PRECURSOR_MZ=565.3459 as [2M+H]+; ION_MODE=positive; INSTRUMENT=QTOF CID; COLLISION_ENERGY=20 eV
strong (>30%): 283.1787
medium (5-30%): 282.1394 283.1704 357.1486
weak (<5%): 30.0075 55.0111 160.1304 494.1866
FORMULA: C13H22N4O3
SMILES: Cc1n[nH]c(CC(=O)NCC(CC(=O)O)CC(C)C)n1
NAME: (3S)-5-methyl-3-{[2-(3-methyl-1H-1,2,4-triazol-5-yl)acetamido]methyl}hexanoic acid
